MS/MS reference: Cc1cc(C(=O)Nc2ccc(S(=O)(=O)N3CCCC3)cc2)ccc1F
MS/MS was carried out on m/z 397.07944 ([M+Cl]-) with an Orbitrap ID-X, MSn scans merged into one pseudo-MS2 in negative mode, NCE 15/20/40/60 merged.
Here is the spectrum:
41.99838 0.03
90.03494 0.04
92.05061 0.09
109.04596 0.03
117.02217 0.04
118.03000 0.04
122.02457 0.34
134.02474 0.03
226.06730 0.02
227.07529 0.98
243.07010 0.10
361.10262 1.00
